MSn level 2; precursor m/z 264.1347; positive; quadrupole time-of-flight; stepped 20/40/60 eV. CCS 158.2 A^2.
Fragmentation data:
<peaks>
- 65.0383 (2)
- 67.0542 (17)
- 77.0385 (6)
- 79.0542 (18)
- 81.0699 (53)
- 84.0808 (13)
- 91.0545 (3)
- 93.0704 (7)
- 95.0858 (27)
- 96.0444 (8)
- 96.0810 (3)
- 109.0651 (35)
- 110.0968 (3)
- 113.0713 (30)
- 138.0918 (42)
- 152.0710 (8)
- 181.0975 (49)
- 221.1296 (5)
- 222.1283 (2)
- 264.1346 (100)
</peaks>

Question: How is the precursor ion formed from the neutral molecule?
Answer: [M+H]+
Question: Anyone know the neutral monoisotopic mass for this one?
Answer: 263.1270
Question: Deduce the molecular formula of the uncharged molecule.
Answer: C13H17N3O3
Question: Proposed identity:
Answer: 8-[(5-methyl-1,2-oxazol-3-yl)methyl]-6,8-diazaspiro[4.5]decane-7,9-dione
Question: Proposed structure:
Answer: Cc1cc(CN2C(=O)CC3(CCCC3)NC2=O)no1
